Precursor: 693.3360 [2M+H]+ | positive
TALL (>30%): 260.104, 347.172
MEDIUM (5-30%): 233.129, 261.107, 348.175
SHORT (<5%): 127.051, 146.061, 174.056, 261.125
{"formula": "C17H22N4O4", "groups": "amide; imide; aniline nitrogen; urea; benzene ring; morpholine", "smiles": "Cc1ccc(C(=O)N2CCOCC2)cc1NCC(=O)N1CCNC1=O", "instrument": "Bruker timsTOF Pro 2", "collision_energy": "stepped 20/40/60 eV", "ccs": "250.8"}
